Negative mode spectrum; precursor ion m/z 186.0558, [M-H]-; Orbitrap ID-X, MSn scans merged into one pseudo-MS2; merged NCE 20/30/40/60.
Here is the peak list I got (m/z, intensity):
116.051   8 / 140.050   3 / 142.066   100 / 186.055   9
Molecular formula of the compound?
C11H9NO2
Q: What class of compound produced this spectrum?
Indoles and derivatives
functional_groups:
carboxylic acid, benzene ring, indole
What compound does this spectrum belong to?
3-Indoleacrylic acid
Translate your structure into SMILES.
O=C(O)C=Cc1c[nH]c2ccccc12
